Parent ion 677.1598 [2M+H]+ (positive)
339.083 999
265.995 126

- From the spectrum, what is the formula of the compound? C15H18N2O3S2
- The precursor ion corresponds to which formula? C30H37N4O6S4+
- How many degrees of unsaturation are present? 8
- Putative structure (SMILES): CCN(CC)C(=O)c1ccc(NS(=O)(=O)c2cccs2)cc1
- Instrument: Bruker timsTOF Pro 2
- CE: 40 eV
- Collision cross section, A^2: 249.5
